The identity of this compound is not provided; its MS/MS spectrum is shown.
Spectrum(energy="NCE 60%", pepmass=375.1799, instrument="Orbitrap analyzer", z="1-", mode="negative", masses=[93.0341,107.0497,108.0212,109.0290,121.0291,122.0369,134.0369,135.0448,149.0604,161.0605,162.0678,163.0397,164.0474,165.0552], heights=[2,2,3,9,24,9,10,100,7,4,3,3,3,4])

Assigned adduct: [M-H]-. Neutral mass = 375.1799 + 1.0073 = 376.1872 Da.
The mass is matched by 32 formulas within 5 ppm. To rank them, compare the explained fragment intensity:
C14H25FN6O5 +0.3 ppm, 100%
C15H29N4O5P -1.0 ppm, 100%
C19H27F3O4 +2.7 ppm, 100%
C17H24N6O4 +3.4 ppm, 100%
C21H28O6 -3.8 ppm, 100%
Equal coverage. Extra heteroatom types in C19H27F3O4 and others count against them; C21H28O6 stands (-3.8 ppm, RDBE 8).
Fragment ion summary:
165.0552 C9H9O3-, loss of C12H18O3
161.0605 C10H9O2-, loss of C11H18O4
149.0604 C9H9O2-, loss of C12H18O4
135.0448 C8H7O2-, loss of C13H20O4
134.0369 C8H6O2-, loss of C13H21O4
122.0369 C7H6O2-, loss of C14H21O4
121.0291 C7H5O2-, loss of C14H22O4
109.0290 C6H5O2-, loss of C15H22O4
108.0212 C6H4O2-, loss of C15H23O4
Natural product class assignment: Shikimates and Phenylpropanoids / Diarylheptanoids
Name: 1,7-bis(4-hydroxy-3-methoxyphenyl)heptane-3,5-diol; Formula: C21H28O6; SMILES: COc1cc(CCC(O)CC(O)CCc2ccc(O)c(OC)c2)ccc1O
